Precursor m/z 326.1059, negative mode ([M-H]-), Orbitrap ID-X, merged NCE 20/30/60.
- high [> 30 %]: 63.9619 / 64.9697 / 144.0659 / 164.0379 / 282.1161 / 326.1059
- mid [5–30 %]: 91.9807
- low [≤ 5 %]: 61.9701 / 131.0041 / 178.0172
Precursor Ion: C15H20NO5S-
Formula: C15H21NO5S
Rdbe: 6
Smiles: COC1(C(=O)O)CCN(S(=O)(=O)Cc2c(C)cccc2C)C1
